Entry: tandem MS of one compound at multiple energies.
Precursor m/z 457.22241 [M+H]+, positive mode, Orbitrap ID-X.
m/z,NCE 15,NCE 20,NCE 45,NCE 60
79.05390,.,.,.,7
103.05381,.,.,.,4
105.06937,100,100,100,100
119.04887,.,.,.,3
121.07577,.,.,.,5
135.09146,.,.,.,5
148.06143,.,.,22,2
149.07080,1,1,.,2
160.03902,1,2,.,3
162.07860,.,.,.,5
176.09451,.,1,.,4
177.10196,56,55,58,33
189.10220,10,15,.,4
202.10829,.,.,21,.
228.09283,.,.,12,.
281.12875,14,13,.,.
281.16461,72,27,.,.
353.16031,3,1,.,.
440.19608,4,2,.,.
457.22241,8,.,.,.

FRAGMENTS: 281.12875 C17H17N2O2+, 189.10220 C11H13N2O+, 177.10196 C10H13N2O+, 105.06937 C8H9+
FORMULA: C27H28N4O3
SMILES: Cc1ccc(CNC(=O)c2cccc(CNC(=O)Nc3ccc4c(c3)CCC(=O)N4C)c2)cc1
